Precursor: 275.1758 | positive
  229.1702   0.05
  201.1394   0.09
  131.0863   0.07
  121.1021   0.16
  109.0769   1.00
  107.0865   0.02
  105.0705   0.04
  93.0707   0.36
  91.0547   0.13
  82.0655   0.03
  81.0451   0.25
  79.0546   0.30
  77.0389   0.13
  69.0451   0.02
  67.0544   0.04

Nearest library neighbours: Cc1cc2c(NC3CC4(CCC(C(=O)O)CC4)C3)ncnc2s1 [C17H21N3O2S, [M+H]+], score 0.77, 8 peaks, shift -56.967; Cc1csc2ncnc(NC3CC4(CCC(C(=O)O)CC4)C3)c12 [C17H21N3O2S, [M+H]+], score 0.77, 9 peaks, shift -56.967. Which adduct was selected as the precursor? [M+H]+. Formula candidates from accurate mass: C16H22N2O2 (+1.4 ppm), C11H23ClN6 (+4.6 ppm), C14H27O3P (-4.6 ppm), C11H22F4N2O (+6.2 ppm), C9H19FN8O (+7.1 ppm); 8 CHNOPSFCl formulas within 10 ppm. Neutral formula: C16H22N2O2. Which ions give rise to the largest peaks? 201.1394 C13H17N2+; 121.1021 C9H13+; 109.0769 C6H9N2+; 93.0707 C7H9+; 91.0547 C7H7+; 81.0451 C4H5N2+; 79.0546 C6H7+; 77.0389 C6H5+. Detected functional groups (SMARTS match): carboxylic acid; pyrazole. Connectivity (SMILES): C12(CCC1)CCCC(C(=O)O)(n1cc(C3CC3)cn1)C2. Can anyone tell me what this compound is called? 6-(4-cyclopropyl-1H-pyrazol-1-yl)spiro[3.5]nonane-6-carboxylic acid. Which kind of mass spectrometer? Bruker timsTOF Pro 2. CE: 40 eV. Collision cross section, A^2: 165.4.
